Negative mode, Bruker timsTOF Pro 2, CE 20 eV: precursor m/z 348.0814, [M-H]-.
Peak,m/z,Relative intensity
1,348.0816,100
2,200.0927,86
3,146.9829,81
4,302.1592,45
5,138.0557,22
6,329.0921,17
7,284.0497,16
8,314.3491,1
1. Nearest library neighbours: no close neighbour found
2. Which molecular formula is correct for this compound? C15H18ClF2NO4
3. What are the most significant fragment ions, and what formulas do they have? 284.0497 C13H12ClFNO3-, 200.0927 C9H14NO4-, 146.9829 C6H2ClF2-, 138.0557 C7H8NO2-
4. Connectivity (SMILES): O=C(NCC1(OCCO)CCOCC1)c1cc(F)c(Cl)cc1F
